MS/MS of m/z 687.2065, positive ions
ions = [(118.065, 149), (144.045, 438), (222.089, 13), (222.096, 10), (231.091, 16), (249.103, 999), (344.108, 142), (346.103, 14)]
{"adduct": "[2M+H]+", "formula": "C17H17N3O3S", "fragments": "249.103 C16H13N2O+, 144.045 C9H6NO+, 118.065 C8H8N+", "smiles": "CNS(=O)(=O)c1cc(NC(=O)c2ccc3[nH]ccc3c2)ccc1C", "instrument": "Bruker timsTOF Pro 2", "collision_energy": "60 eV", "ccs": "248.0"}
